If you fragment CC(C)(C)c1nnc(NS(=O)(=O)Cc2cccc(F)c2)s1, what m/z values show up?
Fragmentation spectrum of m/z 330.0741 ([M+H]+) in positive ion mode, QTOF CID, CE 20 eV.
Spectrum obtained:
330.0747|51
266.1124|100
109.0454|31
Collision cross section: 167.0
